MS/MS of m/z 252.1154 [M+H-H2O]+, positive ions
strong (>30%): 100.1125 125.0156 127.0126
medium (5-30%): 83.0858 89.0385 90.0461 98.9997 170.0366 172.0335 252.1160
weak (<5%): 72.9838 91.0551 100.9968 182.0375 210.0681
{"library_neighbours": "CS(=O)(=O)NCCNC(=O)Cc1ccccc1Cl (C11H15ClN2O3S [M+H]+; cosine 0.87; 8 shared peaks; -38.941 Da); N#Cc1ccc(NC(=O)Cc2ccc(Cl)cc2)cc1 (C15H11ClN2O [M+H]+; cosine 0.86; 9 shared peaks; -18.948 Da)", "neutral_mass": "269.1183", "formula": "C14H20ClNO2", "diagnostic_ions": "125.0156 = chlorobenzyl; 91.0551 = benzyl/tropylium", "rdbe": "5", "smiles": "O=C(Cc1ccccc1Cl)NCC(O)CC(C)C", "instrument": "Bruker timsTOF Pro 2", "collision_energy": "20/40/60 eV combined", "ccs": "157.3"}
